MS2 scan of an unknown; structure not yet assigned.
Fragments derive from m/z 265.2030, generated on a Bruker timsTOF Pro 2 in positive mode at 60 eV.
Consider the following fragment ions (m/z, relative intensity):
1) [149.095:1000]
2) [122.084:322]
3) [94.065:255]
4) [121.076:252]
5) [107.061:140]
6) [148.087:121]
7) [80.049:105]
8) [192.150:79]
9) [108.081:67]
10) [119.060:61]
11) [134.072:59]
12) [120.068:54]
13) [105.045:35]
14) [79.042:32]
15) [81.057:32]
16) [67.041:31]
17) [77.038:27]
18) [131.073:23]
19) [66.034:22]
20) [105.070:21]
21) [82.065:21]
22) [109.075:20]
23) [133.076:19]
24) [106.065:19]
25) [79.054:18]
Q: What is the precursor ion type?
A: [M+H]+
Q: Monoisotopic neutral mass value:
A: 264.1950
Q: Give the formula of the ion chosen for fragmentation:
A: C14H25N4O+
Q: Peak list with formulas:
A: 122.084 C7H10N2+; 121.076 C7H9N2+; 107.061 C6H7N2+
Q: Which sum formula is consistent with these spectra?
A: C14H24N4O
Q: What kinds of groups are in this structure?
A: amide; aniline nitrogen; pyrimidine
Q: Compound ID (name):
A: 2-{[4,6-dimethyl-5-(2-methylpropyl)pyrimidin-2-yl]amino}-N-ethylacetamide
Q: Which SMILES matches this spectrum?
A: C(C)NC(=O)CNc1nc(C)c(CC(C)C)c(C)n1
